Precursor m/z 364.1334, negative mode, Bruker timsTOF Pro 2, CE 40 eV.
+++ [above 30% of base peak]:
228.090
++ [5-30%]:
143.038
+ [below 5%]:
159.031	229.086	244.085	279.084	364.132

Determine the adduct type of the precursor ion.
[M-H]-
Which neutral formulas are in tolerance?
C17H23N3O4S (-0.7 ppm), C11H22F3N3O7 (-0.8 ppm), C20H19F4NO (+1.1 ppm), C19H24ClNO4 (+3.5 ppm); 80 CHNOPSFCl formulas within 10 ppm
Molecular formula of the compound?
C17H23N3O4S
Exercise: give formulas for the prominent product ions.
228.090 C13H12N2O2-
Compound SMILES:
C(C)(C)NC(=O)c1cc(O)nc2ccc(S(=O)(=O)N(CC)CC)cc12
What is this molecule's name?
6-(diethylsulfamoyl)-2-hydroxy-N-(propan-2-yl)quinoline-4-carboxamide
